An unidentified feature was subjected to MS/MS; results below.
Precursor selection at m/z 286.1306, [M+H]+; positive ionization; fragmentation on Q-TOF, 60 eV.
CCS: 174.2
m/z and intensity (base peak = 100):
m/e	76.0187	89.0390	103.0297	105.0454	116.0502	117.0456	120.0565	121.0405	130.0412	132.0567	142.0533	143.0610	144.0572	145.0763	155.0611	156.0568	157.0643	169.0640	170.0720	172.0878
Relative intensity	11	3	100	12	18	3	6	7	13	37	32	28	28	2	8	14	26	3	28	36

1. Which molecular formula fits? C14H15N5O2
2. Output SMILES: Cn1cc(OC2CN(c3ccc(C#N)cn3)CC2O)cn1
